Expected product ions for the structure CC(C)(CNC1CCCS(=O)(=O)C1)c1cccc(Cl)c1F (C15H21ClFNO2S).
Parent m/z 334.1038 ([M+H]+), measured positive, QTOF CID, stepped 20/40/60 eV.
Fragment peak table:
107.030|0.047 108.037|0.025 133.032|0.063(C5H9O2S+)
143.007|1.000 150.059|0.139(C5H12NO2S+) 157.022|0.048(C8H7ClF+)
334.105|0.787(C15H22ClFNO2S+)
